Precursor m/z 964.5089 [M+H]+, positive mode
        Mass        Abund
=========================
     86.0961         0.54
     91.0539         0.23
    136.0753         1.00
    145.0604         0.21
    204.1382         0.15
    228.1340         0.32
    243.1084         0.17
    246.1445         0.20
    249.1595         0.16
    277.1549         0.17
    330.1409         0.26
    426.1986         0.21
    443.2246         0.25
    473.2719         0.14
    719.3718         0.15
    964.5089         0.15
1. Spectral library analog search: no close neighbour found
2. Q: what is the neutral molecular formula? C43H69N11O14
3. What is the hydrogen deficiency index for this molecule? 15
4. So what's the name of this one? Carcinoembryonic Antigen CEA
5. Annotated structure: CC(C)CC(NC(=O)C(CC(N)=O)NC(=O)C(CC(C)C)NC(=O)C(CC(N)=O)NC(=O)C(C)NC(=O)CNC(=O)C(CO)NC(=O)C(CC(C)C)NC(=O)C(N)Cc1ccc(O)cc1)C(=O)O
6. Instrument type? Orbitrap ID-X, MSn scans merged into one pseudo-MS2
7. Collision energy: NCE 20/30/40/60 merged
